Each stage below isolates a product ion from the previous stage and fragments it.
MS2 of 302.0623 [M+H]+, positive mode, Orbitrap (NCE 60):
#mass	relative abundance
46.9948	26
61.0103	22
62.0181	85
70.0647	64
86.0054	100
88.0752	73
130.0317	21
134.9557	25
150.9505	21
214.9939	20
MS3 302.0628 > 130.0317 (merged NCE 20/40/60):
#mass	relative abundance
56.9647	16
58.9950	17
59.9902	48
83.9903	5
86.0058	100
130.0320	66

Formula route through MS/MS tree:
C11H16N3O3S2+ -(C6H8N2O2S)-> C5H8NOS+
FORMULA	C11H15N3O3S2
SMILES	NS(=O)(=O)c1ccc(NC(=S)N2CCOCC2)cc1
